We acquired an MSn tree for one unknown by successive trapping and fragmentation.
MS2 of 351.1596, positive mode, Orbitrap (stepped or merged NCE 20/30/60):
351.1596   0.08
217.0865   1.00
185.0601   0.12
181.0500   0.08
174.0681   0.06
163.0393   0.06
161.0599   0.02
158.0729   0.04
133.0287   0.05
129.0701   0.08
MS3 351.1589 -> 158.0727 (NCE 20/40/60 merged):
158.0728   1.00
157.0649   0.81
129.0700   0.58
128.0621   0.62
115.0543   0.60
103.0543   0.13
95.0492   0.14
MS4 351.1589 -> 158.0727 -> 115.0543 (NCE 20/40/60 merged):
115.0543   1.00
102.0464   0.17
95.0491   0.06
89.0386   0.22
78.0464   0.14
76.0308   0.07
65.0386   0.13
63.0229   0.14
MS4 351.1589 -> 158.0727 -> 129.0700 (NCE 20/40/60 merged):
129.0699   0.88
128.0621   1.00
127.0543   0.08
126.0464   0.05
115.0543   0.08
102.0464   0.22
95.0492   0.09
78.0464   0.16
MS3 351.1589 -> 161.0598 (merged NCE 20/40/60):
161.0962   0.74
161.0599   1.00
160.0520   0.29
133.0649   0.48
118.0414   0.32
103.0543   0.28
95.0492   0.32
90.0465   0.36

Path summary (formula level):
C22H23O4+ -(C11H13O3)-> C11H10O+ -(C2H3O)-> C9H7+
C22H23O4+ -(C11H13O3)-> C11H10O+ -(CHO)-> C10H9+
C22H23O4+ -(C12H14O2)-> C10H9O2+
Anyone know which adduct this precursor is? [M+H]+. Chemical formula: C22H22O4. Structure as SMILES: COc1ccc(C=CC(=O)c2ccc(OC)c3c2OC(C)(C)C=C3)cc1. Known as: Millepachine.
